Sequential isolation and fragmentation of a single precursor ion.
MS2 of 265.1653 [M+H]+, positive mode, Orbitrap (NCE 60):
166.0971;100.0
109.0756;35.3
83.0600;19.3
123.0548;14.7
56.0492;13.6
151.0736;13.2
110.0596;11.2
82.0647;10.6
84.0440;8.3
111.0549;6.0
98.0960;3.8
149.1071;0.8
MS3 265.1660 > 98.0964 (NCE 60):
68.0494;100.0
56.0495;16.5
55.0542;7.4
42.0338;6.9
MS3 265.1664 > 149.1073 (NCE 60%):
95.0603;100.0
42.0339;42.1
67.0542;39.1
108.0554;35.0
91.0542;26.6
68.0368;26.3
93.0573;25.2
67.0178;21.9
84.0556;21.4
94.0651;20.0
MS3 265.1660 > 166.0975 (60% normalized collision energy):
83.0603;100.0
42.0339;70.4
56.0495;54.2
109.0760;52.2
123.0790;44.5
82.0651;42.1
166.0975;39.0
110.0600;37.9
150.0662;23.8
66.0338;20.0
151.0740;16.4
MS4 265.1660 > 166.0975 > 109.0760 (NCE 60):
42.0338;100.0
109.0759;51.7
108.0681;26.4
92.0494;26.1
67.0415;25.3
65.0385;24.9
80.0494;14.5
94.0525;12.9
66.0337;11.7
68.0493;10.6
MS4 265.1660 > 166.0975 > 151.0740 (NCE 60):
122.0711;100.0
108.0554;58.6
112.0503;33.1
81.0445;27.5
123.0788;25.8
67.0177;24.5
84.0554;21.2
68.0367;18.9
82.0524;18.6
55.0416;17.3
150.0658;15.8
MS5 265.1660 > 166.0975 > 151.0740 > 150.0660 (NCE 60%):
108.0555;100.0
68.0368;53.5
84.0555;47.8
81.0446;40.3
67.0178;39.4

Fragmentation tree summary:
C13H21N4O2+ -(C7H9N3O2)-> C6H12N+
C13H21N4O2+ -(C5H9NO)-> C8H12N3O+ -(C2H3NO)-> C6H9N2+
C13H21N4O2+ -(C5H9NO)-> C8H12N3O+ -(CH3)-> C7H9N3O+ -(H)-> C7H8N3O+
Formula	C13H20N4O2
Smiles	CCCC1C(=O)NCCN1c1nc(C)cc(OC)n1
